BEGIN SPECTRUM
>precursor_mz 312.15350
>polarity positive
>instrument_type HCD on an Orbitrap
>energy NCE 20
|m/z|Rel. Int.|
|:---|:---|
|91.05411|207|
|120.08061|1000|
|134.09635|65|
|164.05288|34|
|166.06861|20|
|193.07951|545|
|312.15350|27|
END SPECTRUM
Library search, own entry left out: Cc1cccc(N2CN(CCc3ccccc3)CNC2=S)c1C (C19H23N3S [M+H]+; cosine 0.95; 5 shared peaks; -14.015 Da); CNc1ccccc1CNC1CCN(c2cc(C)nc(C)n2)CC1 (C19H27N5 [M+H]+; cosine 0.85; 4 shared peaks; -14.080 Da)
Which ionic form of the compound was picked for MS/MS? [M+H]+
Which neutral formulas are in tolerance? C14H24ClF2NO2 (-0.4 ppm), C12H20F3N3O3 (+1.8 ppm), C18H21N3S (+1.9 ppm), C8H19F2N9S (+3.2 ppm), C16H23FNO2P (+3.8 ppm); 12 CHNOPSFCl formulas within 5 ppm
Give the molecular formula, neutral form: C18H21N3S
Best-matching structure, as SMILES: c1cccc(CN2CNC(=S)N(c3ccccc3CC)C2)c1
